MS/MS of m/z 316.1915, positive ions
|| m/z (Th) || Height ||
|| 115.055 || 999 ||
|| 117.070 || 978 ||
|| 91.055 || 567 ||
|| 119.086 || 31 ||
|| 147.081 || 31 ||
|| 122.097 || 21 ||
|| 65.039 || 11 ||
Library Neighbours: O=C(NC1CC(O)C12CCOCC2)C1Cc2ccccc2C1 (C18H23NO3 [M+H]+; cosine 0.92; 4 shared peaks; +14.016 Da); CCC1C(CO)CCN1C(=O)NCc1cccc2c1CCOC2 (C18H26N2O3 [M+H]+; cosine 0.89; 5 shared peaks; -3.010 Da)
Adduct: [M+H]+
Formula: C19H25NO3
Smiles: C12CCCCC1(C(=O)O)CN(Cc1cccc3c1CCOC3)C2
Instrument: Bruker timsTOF Pro 2
Collision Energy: 60 eV
Ccs: 176.3
